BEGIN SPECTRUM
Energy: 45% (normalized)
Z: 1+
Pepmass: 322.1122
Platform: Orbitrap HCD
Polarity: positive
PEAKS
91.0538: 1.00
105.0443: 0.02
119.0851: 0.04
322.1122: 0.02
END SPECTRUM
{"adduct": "[M+H]+", "formula": "C17H15N5S", "fragments": "119.0851 C9H11+, 91.0538 C7H7+", "smiles": "CCC(c1ccccc1)c1nn2c(-c3ccccn3)nnc2s1"}
